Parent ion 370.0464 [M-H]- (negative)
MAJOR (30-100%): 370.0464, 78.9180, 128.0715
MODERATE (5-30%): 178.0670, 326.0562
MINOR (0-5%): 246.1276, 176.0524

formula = C16H19BrFNO3
precursor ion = C16H18BrFNO3-
fragments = 178.0670 C10H9FNO-; 128.0715 C6H10NO2-; 78.9180 Br-
name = 1-[3-(3-bromo-4-fluorophenyl)-2-methylpropanoyl]piperidine-3-carboxylic acid
smiles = CC(Cc1ccc(F)c(Br)c1)C(=O)N1CCCC(C(=O)O)C1
instrument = Bruker timsTOF Pro 2
collision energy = stepped 20/40/60 eV
ccs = 192.7
